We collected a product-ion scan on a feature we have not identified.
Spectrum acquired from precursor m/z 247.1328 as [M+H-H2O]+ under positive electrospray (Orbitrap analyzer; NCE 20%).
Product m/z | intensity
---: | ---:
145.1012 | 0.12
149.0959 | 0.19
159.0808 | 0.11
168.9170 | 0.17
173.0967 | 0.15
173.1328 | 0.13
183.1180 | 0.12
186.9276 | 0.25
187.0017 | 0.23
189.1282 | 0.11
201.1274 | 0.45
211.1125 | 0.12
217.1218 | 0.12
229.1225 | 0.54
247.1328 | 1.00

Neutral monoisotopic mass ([M+H-H2O]+): 247.1328 + 17.0033 = 264.1361 Da
Exam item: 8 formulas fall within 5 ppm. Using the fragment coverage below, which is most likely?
C15H20O4 -0.3 ppm, 73%
C8H20N6O2S -2.9 ppm, 19%
C10H21ClN4O2 +3.0 ppm, 37%
C9H21N4O3P +3.6 ppm, 68%
Evidence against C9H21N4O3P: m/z 183.1180 is matched only by C14H15+ from C15H20O4.
Taking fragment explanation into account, C15H20O4 ranks highest (-0.3 ppm; RDBE 6).
Taking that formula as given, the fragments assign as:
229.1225 C15H17O2+, loss of water (H2O)
211.1125 C15H15O+, loss of two waters (H4O2)
201.1274 C14H17O+, loss of formic acid (or H2O + CO) (CH2O2)
173.1328 C13H17+, loss of C2H2O3
173.0967 C12H13O+, loss of C3H6O2
149.0959 C10H13O+, loss of C5H6O2
145.1012 C11H13+, loss of C4H6O3
Superclass/class: Lipids and lipid-like molecules > Prenol lipids > Terpene lactones
Taxa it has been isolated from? Anthemis pseudocotula, Anthemis indurata, Anthemis cotula and others
Confirmed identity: (4R)-3-methylidene-4-[(E)-3-methyl-4-(4-methyl-5-oxooxolan-2-yl)but-2-enyl]oxolan-2-one, C15H20O4, C1(C)CC(CC(C)=CCC2COC(=O)C2=C)OC1=O
